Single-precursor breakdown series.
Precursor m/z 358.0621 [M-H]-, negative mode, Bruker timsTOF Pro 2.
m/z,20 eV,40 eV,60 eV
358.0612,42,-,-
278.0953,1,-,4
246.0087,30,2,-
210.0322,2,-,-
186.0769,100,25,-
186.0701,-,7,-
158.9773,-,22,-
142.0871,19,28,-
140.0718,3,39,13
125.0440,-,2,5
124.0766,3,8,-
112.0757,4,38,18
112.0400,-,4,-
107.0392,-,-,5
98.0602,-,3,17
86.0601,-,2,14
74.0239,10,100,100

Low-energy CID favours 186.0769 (C8H12NO4-), whereas high-energy CID favours 74.0239 (C2H4NO2-).
FRAGMENTS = 246.0087 C10H10Cl2NO2-; 186.0769 C8H12NO4-; 158.9773 C7H5Cl2-; 142.0871 C7H12NO2-; 140.0718 C7H10NO2-; 112.0757 C6H10NO-; 98.0602 C5H8NO-; 86.0601 C4H8NO-
FORMULA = C16H19Cl2NO4
SMILES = O=C(O)CN(CCc1ccc(Cl)cc1Cl)C(=O)CC1CCOC1
